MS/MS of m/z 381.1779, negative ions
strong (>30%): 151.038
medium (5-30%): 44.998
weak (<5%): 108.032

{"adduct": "[M+HCOO]-", "candidate_formulas": "C16H24N4O4 (-0.2 ppm), C18H31Cl2F (+3.0 ppm), C13H25FN4O5 (-3.6 ppm), C15H28O8 (+3.8 ppm), C19H23F3N2 (-4.9 ppm); 14 CHNOPSFCl formulas within 5 ppm", "formula": "C16H24N4O4", "fragments": "151.038 C6H5N3O2-; 108.032 C5H4N2O-", "smiles": "COc1ncc(NC(=O)NC2CC(C)(C)OC2(C)C)cc1C(N)=O", "instrument": "Orbitrap ID-X", "collision_energy": "NCE 60%"}
